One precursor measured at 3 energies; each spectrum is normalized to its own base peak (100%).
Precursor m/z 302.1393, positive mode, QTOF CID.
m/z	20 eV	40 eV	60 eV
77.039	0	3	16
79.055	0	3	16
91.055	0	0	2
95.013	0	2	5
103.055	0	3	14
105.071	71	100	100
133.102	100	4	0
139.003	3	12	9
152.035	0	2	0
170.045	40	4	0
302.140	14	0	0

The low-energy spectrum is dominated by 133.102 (C10H13+), the high-energy spectrum by 105.071 (C8H9+).
adduct	[M+H]+
formula	C17H19NO4
smiles	Cc1ccc(CC(C)N(C)C(=O)c2ccc(C(=O)O)o2)cc1
